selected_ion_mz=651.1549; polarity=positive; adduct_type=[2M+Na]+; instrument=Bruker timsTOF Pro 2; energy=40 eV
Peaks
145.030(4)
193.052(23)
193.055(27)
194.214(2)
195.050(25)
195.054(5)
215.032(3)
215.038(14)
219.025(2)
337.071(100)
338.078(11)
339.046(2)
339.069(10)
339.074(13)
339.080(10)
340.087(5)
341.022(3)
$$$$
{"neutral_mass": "314.0822", "formula": "C17H15ClN2O2", "fragments": "193.052 C10H10ClN2+", "smiles": "C(=O)(OC(C)c1nc2cc(Cl)ccc2n1C)c1ccccc1"}
